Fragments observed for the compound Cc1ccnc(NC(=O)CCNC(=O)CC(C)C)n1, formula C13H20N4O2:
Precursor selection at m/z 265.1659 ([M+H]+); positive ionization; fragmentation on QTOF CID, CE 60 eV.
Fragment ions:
- strong [above 30% of base peak]: 93.0452; 110.0720
- medium [5-30%]: 122.0722
Ion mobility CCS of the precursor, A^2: 164.1
